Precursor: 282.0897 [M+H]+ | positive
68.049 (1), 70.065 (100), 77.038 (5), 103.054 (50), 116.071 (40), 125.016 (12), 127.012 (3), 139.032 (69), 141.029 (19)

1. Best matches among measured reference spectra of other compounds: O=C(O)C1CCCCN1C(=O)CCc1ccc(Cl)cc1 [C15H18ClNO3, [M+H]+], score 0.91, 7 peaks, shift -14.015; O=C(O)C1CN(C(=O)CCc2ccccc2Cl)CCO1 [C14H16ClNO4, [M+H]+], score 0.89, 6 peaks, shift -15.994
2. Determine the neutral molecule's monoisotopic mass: 281.0819
3. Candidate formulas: C10H17FNO5P (-1.5 ppm), C14H16ClNO3 (+2.0 ppm), C8H17ClN5O2P (+5.6 ppm), C7H10F3N7O2 (-8.5 ppm), C13H13F2N3S (+9.2 ppm); 33 CHNOPSFCl formulas within 10 ppm
4. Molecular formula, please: C14H16ClNO3
5. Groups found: carboxylic acid, amide, benzene ring, pyrrolidine, aryl chloride
6. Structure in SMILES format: O=C(O)C1CCCN1C(=O)CCc1cccc(Cl)c1
7. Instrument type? Bruker timsTOF Pro 2
8. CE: 40 eV
9. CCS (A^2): 157.2
